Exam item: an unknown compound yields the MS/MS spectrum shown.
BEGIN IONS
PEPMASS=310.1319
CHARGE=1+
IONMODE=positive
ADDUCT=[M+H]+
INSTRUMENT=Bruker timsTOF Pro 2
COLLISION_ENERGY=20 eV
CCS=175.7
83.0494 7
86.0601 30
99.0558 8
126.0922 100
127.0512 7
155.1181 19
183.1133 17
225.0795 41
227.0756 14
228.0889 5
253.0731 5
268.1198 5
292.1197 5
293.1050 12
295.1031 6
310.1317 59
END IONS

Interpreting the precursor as [M+H]+ gives M = 310.1319 - 1.0073, i.e. 309.1246 Da.
Accurate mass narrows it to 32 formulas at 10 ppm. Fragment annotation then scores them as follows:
C15H20ClN3O2 +0.7 ppm, 93%
C14H20N3O3P +1.3 ppm, 93%
C11H21FN3O4P -2.4 ppm, 91%
C13H16FN5O3 +2.9 ppm, 93%
C16H15N5O2 +6.6 ppm, 95%
Tie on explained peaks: C15H20ClN3O2 vs C16H15N5O2. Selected C15H20ClN3O2 at +0.7 ppm, RDBE 7.
Explained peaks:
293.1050 C15H18ClN2O2+, loss of ammonia (H3N)
225.0795 C11H14ClN2O+, loss of C4H7NO
183.1133 C9H15N2O2+, loss of C6H6ClN
155.1181 C8H15N2O+, loss of C7H6ClNO
127.0512 C5H7N2O2+, loss of C10H14ClN
126.0922 C7H12NO+, loss of C8H9ClN2O
99.0558 C4H7N2O+, loss of C11H14ClNO
86.0601 C4H8NO+, loss of C11H13ClN2O
83.0494 C5H7O+, loss of C10H14ClN3O
Fragment-to-structure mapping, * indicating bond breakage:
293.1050 *CCN(CC(=O)Nc1ccc(Cl)cc1)C(C)(C)CC(*)=O
225.0795 *N(CC(=O)Nc1ccc(Cl)cc1)C(*)(C)C
183.1133 *C(=O)CN1CCNC(=O)CC1(C)C
155.1181 *CN1CCNC(=O)CC1(C)C
Match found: C15H20ClN3O2 / CC1(C)CC(=O)NCCN1CC(=O)Nc1ccc(Cl)cc1
